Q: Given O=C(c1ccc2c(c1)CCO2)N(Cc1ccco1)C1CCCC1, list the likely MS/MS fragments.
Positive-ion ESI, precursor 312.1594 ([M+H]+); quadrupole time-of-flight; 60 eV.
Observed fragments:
* 65.0386:2% C5H5+
* 81.0336:100% C5H5O+
* 91.0545:40% C7H7+
* 119.0496:23% C8H7O+
* 146.0606:3% C9H8NO+
* 147.0445:56% C9H7O2+
CCS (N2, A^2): 173.7
